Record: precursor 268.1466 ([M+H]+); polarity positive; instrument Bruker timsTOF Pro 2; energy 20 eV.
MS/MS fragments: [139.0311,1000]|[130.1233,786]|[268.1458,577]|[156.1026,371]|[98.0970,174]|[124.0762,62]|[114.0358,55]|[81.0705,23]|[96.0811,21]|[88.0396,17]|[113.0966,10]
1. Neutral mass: 267.1383
2. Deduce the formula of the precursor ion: C13H19FN3O2+
3. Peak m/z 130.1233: C7H16NO+
4. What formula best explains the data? C13H18FN3O2
5. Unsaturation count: 6
6. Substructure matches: methoxy, urea, pyridine, piperidine, aryl fluoride
7. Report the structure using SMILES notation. N(C(=O)N1CCC(COC)CC1)c1ccncc1F
